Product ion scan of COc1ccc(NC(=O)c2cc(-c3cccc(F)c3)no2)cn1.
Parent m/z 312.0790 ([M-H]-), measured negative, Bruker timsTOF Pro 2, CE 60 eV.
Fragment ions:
100.020(0.067),103.030(0.068) [C6H3N2-],104.040(0.048),106.017(0.109) [C5H2N2O-],119.025(0.029) [C6H3N2O-],131.024(0.035) [C7H3N2O-],132.032(1.000) [C7H4N2O-],135.019(0.076) [C6H3N2O2-]
Collision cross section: 176.0
